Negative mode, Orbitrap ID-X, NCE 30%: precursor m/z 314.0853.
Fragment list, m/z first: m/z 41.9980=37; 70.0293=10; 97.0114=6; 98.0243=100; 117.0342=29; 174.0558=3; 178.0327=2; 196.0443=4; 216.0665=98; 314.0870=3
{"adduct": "[M-H]-", "formula": "C17H17NO3S", "smiles": "CC(O)(CNC(=O)c1cc2ccccc2o1)Cc1ccsc1", "name": "N-[2-hydroxy-2-methyl-3-(thiophen-3-yl)propyl]-1-benzofuran-2-carboxamide"}
